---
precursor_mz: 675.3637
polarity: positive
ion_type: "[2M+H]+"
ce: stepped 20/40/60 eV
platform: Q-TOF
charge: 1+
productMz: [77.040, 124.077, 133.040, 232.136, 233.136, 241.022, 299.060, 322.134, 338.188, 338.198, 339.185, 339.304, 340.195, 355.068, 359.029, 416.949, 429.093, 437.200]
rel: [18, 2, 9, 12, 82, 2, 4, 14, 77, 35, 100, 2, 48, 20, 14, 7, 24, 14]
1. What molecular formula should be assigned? C20H23N3O2
2. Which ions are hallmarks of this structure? 77.040 = phenyl
3. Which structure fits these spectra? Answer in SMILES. COc1ccccc1CC1CCCN(C(=O)c2cc(C#N)cn2C)C1
